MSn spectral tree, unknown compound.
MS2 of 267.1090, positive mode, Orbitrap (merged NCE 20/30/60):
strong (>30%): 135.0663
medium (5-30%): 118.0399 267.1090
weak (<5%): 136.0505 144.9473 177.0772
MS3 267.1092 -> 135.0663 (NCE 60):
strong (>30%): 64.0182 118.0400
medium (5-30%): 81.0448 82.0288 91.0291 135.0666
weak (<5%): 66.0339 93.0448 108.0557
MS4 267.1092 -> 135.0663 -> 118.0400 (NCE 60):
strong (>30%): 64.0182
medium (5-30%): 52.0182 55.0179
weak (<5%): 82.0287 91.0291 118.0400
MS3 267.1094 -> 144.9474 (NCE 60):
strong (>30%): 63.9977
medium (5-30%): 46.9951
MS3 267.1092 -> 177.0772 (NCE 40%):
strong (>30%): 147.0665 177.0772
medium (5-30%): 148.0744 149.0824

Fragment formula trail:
C11H15N4O4+ -(C5H8O4)-> C6H7N4+ -(H3N)-> C6H4N3+
C11H15N4O4+ -(C3H6O3)-> C8H9N4O+
Question: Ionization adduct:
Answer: [M+H]+
Question: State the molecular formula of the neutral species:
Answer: C11H14N4O4
Question: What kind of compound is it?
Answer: Pyrrolopyrimidine nucleosides and nucleotides
Question: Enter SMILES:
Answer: Nc1ncnc2c1ccn2C1OC(CO)C(O)C1O
Question: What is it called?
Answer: tubercidin
